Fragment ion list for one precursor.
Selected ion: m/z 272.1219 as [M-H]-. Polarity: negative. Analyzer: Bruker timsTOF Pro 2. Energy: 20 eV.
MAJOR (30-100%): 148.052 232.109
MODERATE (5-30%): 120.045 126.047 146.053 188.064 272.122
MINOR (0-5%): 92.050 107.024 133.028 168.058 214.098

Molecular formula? C12H17F2N3O2. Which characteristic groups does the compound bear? amide; alcohol; pyrazole. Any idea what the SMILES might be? Cc1[nH]nc(C(F)F)c1NC(=O)CC1(O)CCCC1.
